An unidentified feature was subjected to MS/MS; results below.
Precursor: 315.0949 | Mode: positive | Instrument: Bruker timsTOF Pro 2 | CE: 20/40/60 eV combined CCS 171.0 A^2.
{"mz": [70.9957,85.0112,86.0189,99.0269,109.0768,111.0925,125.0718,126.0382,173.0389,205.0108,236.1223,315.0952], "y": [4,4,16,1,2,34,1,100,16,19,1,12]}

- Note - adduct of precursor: [M+H]+
- So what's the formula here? C12H18N4O2S2
- Give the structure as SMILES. Cc1nc(CNS(=O)(=O)c2c(C)nn(C)c2C)sc1C
